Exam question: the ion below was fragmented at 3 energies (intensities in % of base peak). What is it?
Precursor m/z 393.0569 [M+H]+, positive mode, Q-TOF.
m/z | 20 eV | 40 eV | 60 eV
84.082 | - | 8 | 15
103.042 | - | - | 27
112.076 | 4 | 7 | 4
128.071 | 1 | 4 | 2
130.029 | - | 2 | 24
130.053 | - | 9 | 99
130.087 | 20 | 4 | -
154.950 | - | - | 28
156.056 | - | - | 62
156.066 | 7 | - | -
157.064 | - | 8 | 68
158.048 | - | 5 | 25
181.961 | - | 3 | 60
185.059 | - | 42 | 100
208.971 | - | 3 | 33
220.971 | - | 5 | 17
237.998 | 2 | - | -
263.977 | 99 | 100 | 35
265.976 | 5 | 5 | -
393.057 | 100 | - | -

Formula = C16H17BrN4O3
Smiles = O=C(O)C1CCN(C(=O)Nc2cnn(-c3ccccc3Br)c2)CC1
